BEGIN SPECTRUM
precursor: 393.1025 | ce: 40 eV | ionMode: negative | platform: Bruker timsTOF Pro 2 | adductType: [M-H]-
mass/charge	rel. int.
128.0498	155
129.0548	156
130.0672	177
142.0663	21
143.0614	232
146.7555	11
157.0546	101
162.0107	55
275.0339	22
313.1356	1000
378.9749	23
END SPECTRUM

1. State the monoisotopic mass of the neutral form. 394.1084
2. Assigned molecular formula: C22H19ClN2O3
3. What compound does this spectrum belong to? 1-(6-chloroquinoline-8-carbonyl)-4-phenylpiperidine-4-carboxylic acid
4. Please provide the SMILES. O=C(c1cc(Cl)cc2cccnc12)N1CCC(C(=O)O)(c2ccccc2)CC1
